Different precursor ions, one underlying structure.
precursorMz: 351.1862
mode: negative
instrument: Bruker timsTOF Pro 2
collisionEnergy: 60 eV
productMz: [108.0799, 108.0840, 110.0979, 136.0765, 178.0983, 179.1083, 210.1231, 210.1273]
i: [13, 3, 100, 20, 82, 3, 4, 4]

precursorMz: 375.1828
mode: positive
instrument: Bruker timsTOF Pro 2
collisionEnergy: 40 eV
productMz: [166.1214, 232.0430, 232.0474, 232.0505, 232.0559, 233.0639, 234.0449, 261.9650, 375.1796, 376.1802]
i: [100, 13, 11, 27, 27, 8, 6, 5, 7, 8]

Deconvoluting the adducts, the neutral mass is 352.1935 from 351.1862 as [M-H]-, 352.1936 from 375.1828 as [M+Na]+.
{"formula": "C17H28N4O2S", "fragments": "from the [M-H]- precursor, 136.0765 C8H10NO-, 110.0979 C7H12N-, 108.0799 C7H10N-", "smiles": "COCCN(C(=O)Nc1nnc(C2CCCCC2)s1)C1CCCC1"}
